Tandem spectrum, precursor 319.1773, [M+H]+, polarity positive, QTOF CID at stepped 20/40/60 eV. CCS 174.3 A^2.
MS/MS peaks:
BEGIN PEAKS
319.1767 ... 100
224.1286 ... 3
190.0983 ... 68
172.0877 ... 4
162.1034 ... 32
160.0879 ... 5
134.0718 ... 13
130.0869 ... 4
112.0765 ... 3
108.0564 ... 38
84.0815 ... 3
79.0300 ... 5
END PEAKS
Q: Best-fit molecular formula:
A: C16H22N4O3
Q: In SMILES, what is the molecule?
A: CC1(C(=O)O)CCN(C(=O)C2CCN(c3cnccn3)CC2)C1
Q: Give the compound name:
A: 3-methyl-1-[1-(pyrazin-2-yl)piperidine-4-carbonyl]pyrrolidine-3-carboxylic acid
